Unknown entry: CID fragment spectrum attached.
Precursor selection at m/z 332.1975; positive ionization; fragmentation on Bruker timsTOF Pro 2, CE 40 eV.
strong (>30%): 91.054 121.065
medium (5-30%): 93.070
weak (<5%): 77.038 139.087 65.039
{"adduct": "[M+H]+", "neutral_mass": "331.1896", "diagnostic_ions": "91.054 = benzyl/tropylium; 77.038 = phenyl", "formula": "C18H25N3O3", "rdbe": "8", "smiles": "COCCn1cc(C2OCCC2NCc2ccccc2OC)cn1"}
